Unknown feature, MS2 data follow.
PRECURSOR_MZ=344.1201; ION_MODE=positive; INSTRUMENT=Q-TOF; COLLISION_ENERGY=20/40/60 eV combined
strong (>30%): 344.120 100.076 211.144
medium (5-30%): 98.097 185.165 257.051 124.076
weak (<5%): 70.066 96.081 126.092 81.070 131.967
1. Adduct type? [M+H]+
2. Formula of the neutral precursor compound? C15H22ClN3O2S
3. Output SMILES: s1ccc(NC(=O)N2CCCC(CN3CCOCC3)C2)c1Cl
